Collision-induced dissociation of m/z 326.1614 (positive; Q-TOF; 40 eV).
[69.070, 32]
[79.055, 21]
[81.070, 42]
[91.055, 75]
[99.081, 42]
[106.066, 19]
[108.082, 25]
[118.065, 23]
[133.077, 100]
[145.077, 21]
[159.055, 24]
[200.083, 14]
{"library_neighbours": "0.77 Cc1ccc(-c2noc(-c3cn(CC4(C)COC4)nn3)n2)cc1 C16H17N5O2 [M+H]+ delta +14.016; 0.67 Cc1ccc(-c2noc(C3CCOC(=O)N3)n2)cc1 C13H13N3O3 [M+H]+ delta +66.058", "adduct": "[M+H]+", "neutral_mass": "325.1539", "candidate_formulas": "C9H21ClFN9O (-0.1 ppm), C17H19N5O2 (+0.8 ppm), C13H27NO6S (-5.5 ppm); 30 CHNOPSFCl formulas within 10 ppm", "formula": "C17H19N5O2", "smiles": "CCC1(Cn2cc(-c3nc(-c4ccc(C)cc4)no3)nn2)COC1"}
